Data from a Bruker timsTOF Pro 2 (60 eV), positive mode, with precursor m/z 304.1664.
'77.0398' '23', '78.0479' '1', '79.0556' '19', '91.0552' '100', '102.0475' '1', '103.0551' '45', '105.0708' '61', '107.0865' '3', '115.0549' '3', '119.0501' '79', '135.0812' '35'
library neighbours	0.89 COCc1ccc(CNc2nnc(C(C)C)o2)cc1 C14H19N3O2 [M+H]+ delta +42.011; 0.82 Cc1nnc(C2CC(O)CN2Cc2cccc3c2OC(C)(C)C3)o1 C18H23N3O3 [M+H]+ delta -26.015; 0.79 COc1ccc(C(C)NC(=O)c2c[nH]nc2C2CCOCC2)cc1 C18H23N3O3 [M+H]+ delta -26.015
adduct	[M+H]+
formula	C16H21N3O3
fragments	119.0501 C8H7O+, 105.0708 C8H9+, 91.0552 C7H7+
rdbe	8
smiles	COCc1ccc(CN2CC(O)CC2c2nc(C)no2)cc1
